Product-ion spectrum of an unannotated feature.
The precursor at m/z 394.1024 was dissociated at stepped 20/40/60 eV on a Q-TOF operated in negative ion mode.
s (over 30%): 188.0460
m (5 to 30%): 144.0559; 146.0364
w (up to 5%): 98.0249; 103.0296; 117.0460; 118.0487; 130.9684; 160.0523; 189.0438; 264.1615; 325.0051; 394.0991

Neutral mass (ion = [M+HCOO]-): 394.1024 - 44.9982 = 349.1042 Da.
Mass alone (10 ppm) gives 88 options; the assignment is C17H14F3N3O2, error +1.1 ppm, RDBE 11.
My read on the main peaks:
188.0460 C9H6N3O2-, loss of C9H9F3O2
146.0364 C7H4N3O-, loss of C11H11F3O3
144.0559 C8H6N3-, loss of C10H9F3O4
Interpreted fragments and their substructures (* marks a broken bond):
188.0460 *C(O)Cn1cnc2cnccc2c1=O
146.0364 *n1cnc2cnccc2c1=O
The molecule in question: 3-{2-hydroxy-3-[2-(trifluoromethyl)phenyl]propyl}-3H,4H-pyrido[3,4-d]pyrimidin-4-one (C17H14F3N3O2), SMILES O=c1c2ccncc2ncn1CC(O)Cc1ccccc1C(F)(F)F.
